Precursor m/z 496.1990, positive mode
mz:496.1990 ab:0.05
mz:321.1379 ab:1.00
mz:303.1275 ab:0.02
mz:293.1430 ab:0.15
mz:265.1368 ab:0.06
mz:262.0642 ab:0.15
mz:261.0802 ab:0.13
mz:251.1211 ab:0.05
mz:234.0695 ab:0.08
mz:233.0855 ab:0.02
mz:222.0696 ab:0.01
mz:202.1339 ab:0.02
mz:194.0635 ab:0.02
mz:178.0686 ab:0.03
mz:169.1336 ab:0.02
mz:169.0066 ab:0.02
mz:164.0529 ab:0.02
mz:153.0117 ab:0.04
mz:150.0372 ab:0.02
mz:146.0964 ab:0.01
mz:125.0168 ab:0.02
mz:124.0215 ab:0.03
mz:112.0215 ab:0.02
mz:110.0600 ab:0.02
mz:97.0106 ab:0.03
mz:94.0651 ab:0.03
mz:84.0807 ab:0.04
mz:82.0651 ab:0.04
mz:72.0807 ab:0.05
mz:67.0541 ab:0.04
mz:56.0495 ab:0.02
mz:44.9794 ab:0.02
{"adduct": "[M+H]+", "candidate_formulas": "C23H28F3N5O2S (+0.3 ppm), C24H34Cl2F3NO2 (-0.3 ppm), C28H31ClFN3S (+1.2 ppm), C21H35Cl2N3O6 (+2.9 ppm), C24H31ClFN3O5 (-3.8 ppm); 142 CHNOPSFCl formulas within 5 ppm", "formula": "C23H28F3N5O2S", "precursor_ion": "C23H29F3N5O2S+", "smiles": "CCCNC(=O)C1CCCN(c2ccc(SCC(=O)NCc3ccc(C(F)(F)F)cc3)nn2)C1", "instrument": "Orbitrap ID-X, MSn scans merged into one pseudo-MS2", "collision_energy": "stepped or merged NCE 20/30/40/60"}
